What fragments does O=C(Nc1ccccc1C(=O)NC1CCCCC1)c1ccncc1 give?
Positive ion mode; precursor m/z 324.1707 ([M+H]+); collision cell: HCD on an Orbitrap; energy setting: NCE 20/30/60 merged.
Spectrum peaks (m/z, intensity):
100.1118|53 106.0286|40 146.0236|24 197.0708|97
225.0658|999 243.0414|23 324.1706|359
